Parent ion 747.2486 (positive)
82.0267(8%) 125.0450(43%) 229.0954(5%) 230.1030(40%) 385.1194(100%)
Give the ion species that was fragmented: [2M+Na]+. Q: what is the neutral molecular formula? C18H22N2O4S. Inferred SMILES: Cc1ccc(S(=O)(=O)N(CCC(=O)NCCO)c2ccccc2)cc1. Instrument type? Bruker timsTOF Pro 2. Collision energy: 60 eV. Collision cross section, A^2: 265.2.
